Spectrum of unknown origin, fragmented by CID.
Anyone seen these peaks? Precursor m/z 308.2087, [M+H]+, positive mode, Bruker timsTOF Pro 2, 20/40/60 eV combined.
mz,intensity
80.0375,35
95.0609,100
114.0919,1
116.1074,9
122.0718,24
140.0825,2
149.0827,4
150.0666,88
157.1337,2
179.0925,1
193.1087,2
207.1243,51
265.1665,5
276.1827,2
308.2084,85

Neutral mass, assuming [M+H]+: 308.2087 - 1.0073 = 307.2014 Da.
Accurate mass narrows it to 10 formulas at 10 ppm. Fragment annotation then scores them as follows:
C15H25N5O2 +1.9 ppm, 100%
C10H26ClN9 +4.7 ppm, 49%
C10H23F2N9 -9.8 ppm, 74%
C13H24F3N5 +9.9 ppm, 91%
Only C15H25N5O2 explains m/z 276.1827, assigning it to C14H22N5O+; C13H24F3N5 does not.
The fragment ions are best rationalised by C15H25N5O2 (delta +1.9 ppm, RDBE 6).
Diagnostic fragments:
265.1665 C13H21N4O2+, loss of C2H5N
207.1243 C10H15N4O+, loss of C5H11NO
150.0666 C7H8N3O+, loss of C8H18N2O
122.0718 C6H8N3+, loss of C9H18N2O2
116.1074 C6H14NO+, loss of C9H12N4O
95.0609 C5H7N2+, loss of C10H19N3O2
80.0375 C4H4N2+, loss of C11H22N3O2
Substructure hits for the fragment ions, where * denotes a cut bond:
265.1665 *c1cnc(C(=O)N2CCCN(CCOC)CC2)cn1
150.0666 *C(=O)c1cnc(N(C)C)cn1
122.0718 *c1cnc(N(C)C)cn1
95.0609 *N1CCCN(*)CC1
Match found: C15H25N5O2 / COCCN1CCCN(C(=O)c2cnc(N(C)C)cn2)CC1
